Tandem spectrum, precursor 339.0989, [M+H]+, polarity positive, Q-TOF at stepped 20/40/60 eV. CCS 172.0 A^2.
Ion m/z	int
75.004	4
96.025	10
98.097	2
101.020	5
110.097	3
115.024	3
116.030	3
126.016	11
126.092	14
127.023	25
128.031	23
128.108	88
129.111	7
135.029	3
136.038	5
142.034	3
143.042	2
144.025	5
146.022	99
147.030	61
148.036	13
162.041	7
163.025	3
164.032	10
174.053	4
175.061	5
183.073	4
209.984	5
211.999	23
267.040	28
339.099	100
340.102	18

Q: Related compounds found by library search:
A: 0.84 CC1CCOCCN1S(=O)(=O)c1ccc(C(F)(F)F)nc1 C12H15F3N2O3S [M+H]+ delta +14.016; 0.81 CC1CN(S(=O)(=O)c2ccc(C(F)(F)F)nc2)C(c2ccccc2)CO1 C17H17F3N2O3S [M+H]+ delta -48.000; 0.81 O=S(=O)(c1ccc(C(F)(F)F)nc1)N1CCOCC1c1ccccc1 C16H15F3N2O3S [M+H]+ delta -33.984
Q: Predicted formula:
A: C13H17F3N2O3S
Q: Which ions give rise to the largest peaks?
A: 267.040 C9H10F3N2O2S+, 146.022 C6H3F3N+, 128.108 C7H14NO+
Q: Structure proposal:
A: CC1CN(S(=O)(=O)c2ccc(C(F)(F)F)nc2)C(C)(C)CO1
Q: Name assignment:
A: 2,5,5-trimethyl-4-{[6-(trifluoromethyl)pyridin-3-yl]sulfonyl}morpholine
